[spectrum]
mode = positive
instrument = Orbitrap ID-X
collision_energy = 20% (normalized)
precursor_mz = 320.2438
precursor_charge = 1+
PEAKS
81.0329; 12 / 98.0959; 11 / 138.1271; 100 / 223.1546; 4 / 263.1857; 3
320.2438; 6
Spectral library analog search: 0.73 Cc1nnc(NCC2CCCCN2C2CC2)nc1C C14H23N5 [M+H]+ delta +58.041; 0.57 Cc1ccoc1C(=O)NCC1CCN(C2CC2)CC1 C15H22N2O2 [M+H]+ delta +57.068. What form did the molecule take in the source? [M+H]+. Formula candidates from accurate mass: C17H37NS2 (-0.7 ppm), C16H33NO5 (+2.0 ppm), C17H29N5O (-2.2 ppm). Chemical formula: C17H29N5O. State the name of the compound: 3-tert-butyl-N'-(2,2,6,6-tetramethyl-4-piperidinylidene)-1H-pyrazole-5-carbohydrazide. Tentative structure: CC1(C)CC(=NNC(=O)c2cc(C(C)(C)C)[nH]n2)CC(C)(C)N1.
